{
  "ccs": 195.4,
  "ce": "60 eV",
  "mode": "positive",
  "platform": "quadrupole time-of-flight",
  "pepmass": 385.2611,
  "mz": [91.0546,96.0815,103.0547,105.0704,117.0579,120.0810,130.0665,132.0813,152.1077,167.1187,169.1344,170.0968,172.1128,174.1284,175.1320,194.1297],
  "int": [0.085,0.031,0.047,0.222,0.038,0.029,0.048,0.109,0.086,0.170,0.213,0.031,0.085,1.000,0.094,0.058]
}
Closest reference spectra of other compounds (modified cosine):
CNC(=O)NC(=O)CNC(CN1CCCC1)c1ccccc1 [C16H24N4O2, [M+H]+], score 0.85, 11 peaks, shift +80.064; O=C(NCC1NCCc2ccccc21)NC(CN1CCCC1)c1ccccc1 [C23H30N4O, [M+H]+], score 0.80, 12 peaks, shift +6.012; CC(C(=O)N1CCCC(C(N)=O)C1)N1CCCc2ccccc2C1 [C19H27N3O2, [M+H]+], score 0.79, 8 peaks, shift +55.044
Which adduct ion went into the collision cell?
[M+H]+
Molecular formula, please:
C22H32N4O2
What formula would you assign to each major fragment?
174.1284 C12H16N+, 172.1128 C12H14N+, 169.1344 C9H17N2O+, 167.1187 C9H15N2O+, 152.1077 C9H14NO+, 132.0813 C9H10N+, 105.0704 C8H9+, 91.0546 C7H7+
Which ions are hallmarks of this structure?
91.0546 = benzyl/tropylium
What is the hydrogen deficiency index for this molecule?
9
Detected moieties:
lactam, tertiary amine, urea, benzene ring, piperidine, pyrrolidine
Structural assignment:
C1CCCN1CC(NC(=O)N1CCC2(CCN(C)C2=O)CC1)c1ccccc1
Give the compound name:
2-methyl-1-oxo-N-[1-phenyl-2-(pyrrolidin-1-yl)ethyl]-2,8-diazaspiro[4.5]decane-8-carboxamide
